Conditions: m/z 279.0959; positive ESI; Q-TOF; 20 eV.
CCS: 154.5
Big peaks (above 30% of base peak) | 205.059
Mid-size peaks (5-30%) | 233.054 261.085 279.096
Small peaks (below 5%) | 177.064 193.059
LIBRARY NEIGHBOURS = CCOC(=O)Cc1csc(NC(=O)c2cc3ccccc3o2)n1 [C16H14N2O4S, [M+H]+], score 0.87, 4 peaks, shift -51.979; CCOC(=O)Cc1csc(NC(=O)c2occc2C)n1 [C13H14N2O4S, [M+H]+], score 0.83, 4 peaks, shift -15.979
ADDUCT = [M+H]+
NEUTRAL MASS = 278.0878
FORMULA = C11H13F3N2O3
PRECURSOR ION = C11H14F3N2O3+
GROUPS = amide, pyridine, trifluoromethyl
SMILES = CCOCC(=O)Nc1cccn(CC(F)(F)F)c1=O
NAME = 2-ethoxy-N-[2-oxo-1-(2,2,2-trifluoroethyl)-1,2-dihydropyridin-3-yl]acetamide
